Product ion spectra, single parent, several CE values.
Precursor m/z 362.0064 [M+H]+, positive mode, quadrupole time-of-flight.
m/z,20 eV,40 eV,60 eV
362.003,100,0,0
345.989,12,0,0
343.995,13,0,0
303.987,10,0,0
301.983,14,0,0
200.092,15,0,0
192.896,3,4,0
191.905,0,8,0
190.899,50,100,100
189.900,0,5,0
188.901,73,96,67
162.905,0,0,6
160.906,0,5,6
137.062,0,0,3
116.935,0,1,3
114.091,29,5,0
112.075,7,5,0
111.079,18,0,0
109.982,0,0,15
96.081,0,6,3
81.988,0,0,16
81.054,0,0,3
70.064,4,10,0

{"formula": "C13H16BrNO4S", "smiles": "OC(=O)CCN(CC1CCCO1)C(=O)c1sccc1Br", "name": "3-[1-(3-bromothiophen-2-yl)-N-[(oxolan-2-yl)methyl]formamido]propanoic acid"}
